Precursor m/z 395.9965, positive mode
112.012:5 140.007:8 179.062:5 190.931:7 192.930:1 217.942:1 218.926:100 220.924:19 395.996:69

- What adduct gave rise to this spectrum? [M+H]+
- What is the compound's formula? C16H9BrF3N3O
- Best-matching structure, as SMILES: c1ccc(-n2nccc2NC(=O)c2c(F)cc(Br)cc2F)cc1F
- Compound: 4-bromo-2,6-difluoro-N-[1-(3-fluorophenyl)-1H-pyrazol-5-yl]benzamide
- MS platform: Bruker timsTOF Pro 2
- CE: stepped 20/40/60 eV
- CCS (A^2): 178.3
